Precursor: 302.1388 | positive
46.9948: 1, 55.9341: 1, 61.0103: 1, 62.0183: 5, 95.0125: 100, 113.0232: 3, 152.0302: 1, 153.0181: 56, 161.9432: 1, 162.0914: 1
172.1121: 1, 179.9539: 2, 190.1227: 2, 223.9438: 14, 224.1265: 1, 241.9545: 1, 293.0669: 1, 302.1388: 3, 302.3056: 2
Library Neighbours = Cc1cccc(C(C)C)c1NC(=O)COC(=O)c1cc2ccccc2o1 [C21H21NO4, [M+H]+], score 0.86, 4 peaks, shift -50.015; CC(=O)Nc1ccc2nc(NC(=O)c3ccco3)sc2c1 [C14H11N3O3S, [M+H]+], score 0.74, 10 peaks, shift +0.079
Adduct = [M+H]+
Formula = C17H19NO4
Fragments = 153.0181 C7H5O4+, 95.0125 C5H3O2+
Groups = ester; amide; benzene ring; furan
Smiles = CCc1cccc(CC)c1NC(=O)COC(=O)c1ccco1
Instrument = Orbitrap ID-X
Collision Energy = merged NCE 15/20/60
